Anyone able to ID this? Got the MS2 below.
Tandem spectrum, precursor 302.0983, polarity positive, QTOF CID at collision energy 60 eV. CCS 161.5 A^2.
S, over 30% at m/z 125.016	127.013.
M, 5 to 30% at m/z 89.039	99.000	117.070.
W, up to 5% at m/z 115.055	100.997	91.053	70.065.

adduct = [M+H]+
formula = C14H20ClNO2S
smiles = CC1CS(=O)(=O)CCN1CCCc1ccc(Cl)cc1
